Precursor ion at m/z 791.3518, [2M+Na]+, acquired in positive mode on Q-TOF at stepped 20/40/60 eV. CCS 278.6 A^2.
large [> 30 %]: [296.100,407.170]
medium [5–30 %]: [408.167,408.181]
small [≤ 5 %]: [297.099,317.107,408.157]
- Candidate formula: C20H24N4O4
- Which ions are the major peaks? 297.099 C15H13N4O3+
- Connectivity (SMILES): O=C(O)C1CCCCN1C(=O)c1cccc(NC(=O)c2c(C)nn(C)c2C)c1
